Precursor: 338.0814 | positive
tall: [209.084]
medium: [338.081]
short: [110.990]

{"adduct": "[M+H]+", "candidate_formulas": "C9H18F3N3O3S2 (-0.1 ppm), C13H13FN5O3P (+0.4 ppm), C15H17ClN3O2P (-1.7 ppm), C16H17Cl2N3O (-2.2 ppm), C9H13ClF5N5O (+3.7 ppm); 48 CHNOPSFCl formulas within 5 ppm", "formula": "C16H17Cl2N3O", "groups": "pyridine; piperidine; aryl chloride", "smiles": "Clc1cnccc1N1CCC(COc2ccncc2Cl)CC1", "name": "3-chloro-4-(4-{[(3-chloropyridin-4-yl)oxy]methyl}piperidin-1-yl)pyridine", "instrument": "Orbitrap ID-X", "collision_energy": "20% (normalized)"}
